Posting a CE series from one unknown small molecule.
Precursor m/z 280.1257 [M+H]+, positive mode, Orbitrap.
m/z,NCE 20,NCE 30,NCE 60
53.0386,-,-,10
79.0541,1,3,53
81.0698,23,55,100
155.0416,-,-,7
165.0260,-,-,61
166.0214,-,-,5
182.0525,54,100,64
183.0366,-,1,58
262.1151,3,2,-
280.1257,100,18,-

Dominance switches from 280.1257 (C14H16F2N3O+) to 81.0698 (C6H9+) across the collision energy range.
Question: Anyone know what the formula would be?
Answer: C14H15F2N3O
Question: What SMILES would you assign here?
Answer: OC1CCC(Nc2cnc3cc(F)c(F)cc3n2)CC1
